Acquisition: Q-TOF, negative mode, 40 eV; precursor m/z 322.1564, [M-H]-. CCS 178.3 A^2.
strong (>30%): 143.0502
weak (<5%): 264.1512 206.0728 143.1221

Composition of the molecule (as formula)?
C19H21N3O2
MS2 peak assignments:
143.0502 C10H7O-
Detected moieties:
amide, benzene ring, pyrazole
Suggested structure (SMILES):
CC(C)Cn1nccc1NC(=O)COc1cccc2ccccc12
